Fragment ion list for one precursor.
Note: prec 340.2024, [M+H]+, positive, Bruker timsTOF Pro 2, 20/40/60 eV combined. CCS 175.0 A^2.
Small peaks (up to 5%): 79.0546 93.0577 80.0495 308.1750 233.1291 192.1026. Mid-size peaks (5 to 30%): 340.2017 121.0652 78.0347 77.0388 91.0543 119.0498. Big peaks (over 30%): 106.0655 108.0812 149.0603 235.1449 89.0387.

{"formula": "C20H25N3O2", "groups": "amide; methoxy; tertiary amine; benzene ring; pyridine; piperazine", "smiles": "COCc1cccc(C(=O)N2CCN(C(C)c3cccnc3)CC2)c1", "name": "1-[3-(methoxymethyl)benzoyl]-4-[1-(pyridin-3-yl)ethyl]piperazine"}
